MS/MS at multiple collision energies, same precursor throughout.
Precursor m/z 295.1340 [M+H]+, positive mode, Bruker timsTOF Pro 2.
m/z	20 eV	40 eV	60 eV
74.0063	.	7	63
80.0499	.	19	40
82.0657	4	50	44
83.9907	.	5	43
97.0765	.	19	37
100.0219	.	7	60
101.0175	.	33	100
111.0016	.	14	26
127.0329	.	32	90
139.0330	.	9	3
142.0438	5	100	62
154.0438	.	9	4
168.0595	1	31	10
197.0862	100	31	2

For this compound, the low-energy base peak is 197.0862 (C8H13N4S+) and the high-energy base peak is 101.0175 (C3H5N2S+).
Formula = C12H18N6OS
Smiles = CCc1noc(CN2CCN(c3nc(C)ns3)CC2)n1
